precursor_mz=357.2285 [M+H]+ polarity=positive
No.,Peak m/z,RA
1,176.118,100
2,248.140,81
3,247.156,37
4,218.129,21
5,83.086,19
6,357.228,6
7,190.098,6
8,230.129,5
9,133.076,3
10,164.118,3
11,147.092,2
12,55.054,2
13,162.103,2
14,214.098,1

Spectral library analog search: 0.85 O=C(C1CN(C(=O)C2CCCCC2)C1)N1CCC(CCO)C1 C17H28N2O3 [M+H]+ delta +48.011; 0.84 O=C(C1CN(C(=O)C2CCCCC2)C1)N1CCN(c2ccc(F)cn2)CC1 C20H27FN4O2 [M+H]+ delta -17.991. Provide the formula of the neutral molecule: C20H28N4O2. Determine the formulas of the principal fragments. 247.156 C13H19N4O+; 218.129 C12H16N3O+; 190.098 C10H12N3O+; 176.118 C10H14N3+; 83.086 C6H11+. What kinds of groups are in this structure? amide; piperidine; pyrimidine. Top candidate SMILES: O=C(C1CN(C(=O)C2CCCCC2)C1)N1CCC(c2ccncn2)CC1. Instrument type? Orbitrap ID-X. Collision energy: NCE 30.
